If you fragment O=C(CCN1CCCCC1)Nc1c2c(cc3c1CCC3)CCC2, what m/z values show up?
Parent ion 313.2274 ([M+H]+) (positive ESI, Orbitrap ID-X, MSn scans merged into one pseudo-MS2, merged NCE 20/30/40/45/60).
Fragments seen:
peak_mz	abundance
41.039	93
42.034	96
44.049	38
55.054	181
69.070	49
70.065	97
98.096	999
313.227	584
